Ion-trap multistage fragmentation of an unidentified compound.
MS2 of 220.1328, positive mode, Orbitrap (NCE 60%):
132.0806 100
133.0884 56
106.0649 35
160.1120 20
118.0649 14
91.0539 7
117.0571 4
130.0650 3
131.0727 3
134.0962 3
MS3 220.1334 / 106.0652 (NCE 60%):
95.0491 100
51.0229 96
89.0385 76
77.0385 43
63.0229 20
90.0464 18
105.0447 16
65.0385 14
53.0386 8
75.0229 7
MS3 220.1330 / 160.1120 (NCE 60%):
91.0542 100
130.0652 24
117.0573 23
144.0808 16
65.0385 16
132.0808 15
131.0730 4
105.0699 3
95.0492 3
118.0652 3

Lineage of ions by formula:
C13H18NO2+, minus C6H10O2 gives C7H8N+
C13H18NO2+, minus C2H4O2 gives C11H14N+
- What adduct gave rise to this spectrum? [M+H]+
- Determine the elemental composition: C13H17NO2
- Output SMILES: CC(CC(=O)O)N1CCCc2ccccc21
- Identify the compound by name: 3-(1,2,3,4-tetrahydroquinolin-1-yl)butanoic acid
